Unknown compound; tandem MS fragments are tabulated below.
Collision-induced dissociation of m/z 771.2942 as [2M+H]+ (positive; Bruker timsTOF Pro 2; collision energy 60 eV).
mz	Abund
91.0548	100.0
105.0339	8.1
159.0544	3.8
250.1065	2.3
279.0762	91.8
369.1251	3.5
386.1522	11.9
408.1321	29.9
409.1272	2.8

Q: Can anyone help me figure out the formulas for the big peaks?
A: 279.0762 C16H11N2O3+; 105.0339 C7H5O+; 91.0548 C7H7+
Q: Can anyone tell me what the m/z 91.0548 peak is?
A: C7H7+
Q: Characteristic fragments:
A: 105.0339 = benzoyl; 91.0548 = benzyl/tropylium
Q: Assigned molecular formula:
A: C23H19N3O3
Q: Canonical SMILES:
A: O=C(NCc1ccccc1)c1cccc(OCc2nnc(-c3ccccc3)o2)c1
